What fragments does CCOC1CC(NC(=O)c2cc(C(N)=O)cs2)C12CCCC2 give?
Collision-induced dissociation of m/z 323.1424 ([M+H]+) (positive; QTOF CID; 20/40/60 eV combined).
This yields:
S >30%: m/z 153.997
M 5-30%: m/z 323.144 277.100 183.023 171.023 110.991 107.086 79.055
W <5%: m/z 153.129 152.017 135.986 120.008 95.015 91.054 82.995 77.040
